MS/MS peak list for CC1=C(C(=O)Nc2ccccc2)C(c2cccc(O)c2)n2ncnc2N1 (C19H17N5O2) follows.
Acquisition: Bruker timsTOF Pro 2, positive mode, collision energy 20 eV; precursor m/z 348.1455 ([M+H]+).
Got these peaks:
high, > 30 % | 255.0884 [C13H11N4O2+] 264.1026 [C17H14NO2+] 348.1465 [C19H18N5O2+]
mid, 5–30 % | 85.0513 [C2H5N4+] 118.0653 [C8H8N+] 171.0450 [C11H7O2+] 249.0793
low, ≤ 5 % | 111.0305 198.0916
Ion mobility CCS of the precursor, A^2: 187.9
